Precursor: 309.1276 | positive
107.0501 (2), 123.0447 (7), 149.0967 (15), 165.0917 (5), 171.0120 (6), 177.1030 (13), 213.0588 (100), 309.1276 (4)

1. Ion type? [M+H]+
2. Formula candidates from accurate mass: C15H20N2O3S (+2.8 ppm), C13H17FN6S (-5.3 ppm), C10H21ClN6OS (+5.6 ppm); 41 CHNOPSFCl formulas within 10 ppm
3. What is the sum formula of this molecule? C15H20N2O3S
4. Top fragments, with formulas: 213.0588 C10H13O3S+; 171.0120 C7H7O3S+; 149.0967 C10H13O+
5. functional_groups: benzene ring; pyrazole
6. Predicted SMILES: c1(C)cc(S(=O)(=O)n2nc(C)cc2C)ccc1OCCC
7. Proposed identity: 3,5-dimethyl-1-(3-methyl-4-propoxybenzenesulfonyl)-1H-pyrazole
8. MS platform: Bruker timsTOF Pro 2
9. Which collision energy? 20 eV
10. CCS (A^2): 173.4
